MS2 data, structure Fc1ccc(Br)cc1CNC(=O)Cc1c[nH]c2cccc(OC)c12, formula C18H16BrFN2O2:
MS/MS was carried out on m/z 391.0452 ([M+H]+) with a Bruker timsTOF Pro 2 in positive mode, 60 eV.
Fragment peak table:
| m/z | rel. int. |
|---|---|
| 77.0385 | 6 |
| 103.0544 | 16 |
| 108.0373 | 5 |
| 117.0577 | 15 |
| 128.0498 | 4 |
| 130.0658 | 100 |
| 132.0812 | 16 |
| 145.0527 | 11 |
| 160.0765 | 35 |
| 186.9559 | 12 |
Collision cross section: 182.2
